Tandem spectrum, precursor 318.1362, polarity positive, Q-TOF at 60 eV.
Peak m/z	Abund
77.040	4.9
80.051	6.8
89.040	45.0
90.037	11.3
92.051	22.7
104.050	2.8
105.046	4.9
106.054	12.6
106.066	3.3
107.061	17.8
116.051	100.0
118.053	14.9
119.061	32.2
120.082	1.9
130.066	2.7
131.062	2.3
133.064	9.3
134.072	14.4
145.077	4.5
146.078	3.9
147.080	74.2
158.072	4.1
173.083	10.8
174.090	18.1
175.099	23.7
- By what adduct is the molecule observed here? [M+H]+
- Proposed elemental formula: C18H15N5O
- Rings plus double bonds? 14
- Substructures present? amide, nitrile, benzene ring
- What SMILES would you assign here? Cc1nc(-c2cccc(NC(=O)Cc3ccc(C#N)cc3)c2)n[nH]1
